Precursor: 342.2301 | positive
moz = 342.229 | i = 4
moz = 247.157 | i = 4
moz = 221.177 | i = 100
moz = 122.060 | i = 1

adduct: [M+H]+
neutral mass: 341.2216
formula: C19H27N5O
precursor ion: C19H28N5O+
groups: amide; pyrrolidine
smiles: Cc1cc(C)c(C(=O)N2CC(c3nc(C(C)C)n[nH]3)C(C3CC3)C2)[nH]1
instrument: Bruker timsTOF Pro 2
collision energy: 20 eV
